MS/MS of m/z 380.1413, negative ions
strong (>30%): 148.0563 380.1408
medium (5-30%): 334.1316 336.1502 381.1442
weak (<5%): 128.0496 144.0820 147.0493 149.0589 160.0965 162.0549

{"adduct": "[M-H]-", "formula": "C21H20FN3O3", "smiles": "C1CN(c2cccc(C(C)NC(=O)c3cc4c(C)c(F)ccc4[nH]3)c2)C(=O)O1", "name": "5-fluoro-4-methyl-N-{1-[3-(2-oxo-1,3-oxazolidin-3-yl)phenyl]ethyl}-1H-indole-2-carboxamide", "instrument": "Bruker timsTOF Pro 2", "collision_energy": "stepped 20/40/60 eV", "ccs": "203.4"}
